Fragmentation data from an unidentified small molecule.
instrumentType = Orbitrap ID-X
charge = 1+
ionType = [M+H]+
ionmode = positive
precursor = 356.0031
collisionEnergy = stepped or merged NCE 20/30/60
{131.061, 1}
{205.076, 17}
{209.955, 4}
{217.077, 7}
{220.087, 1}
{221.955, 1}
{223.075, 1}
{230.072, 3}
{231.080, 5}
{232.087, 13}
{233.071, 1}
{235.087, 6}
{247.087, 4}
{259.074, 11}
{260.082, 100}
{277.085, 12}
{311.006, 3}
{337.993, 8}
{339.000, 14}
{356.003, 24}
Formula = C16H10BrN3O2
Smiles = c1(Br)ccc2c(-c3[nH]c4ccccc4c3N=O)c(O)[nH]c2c1
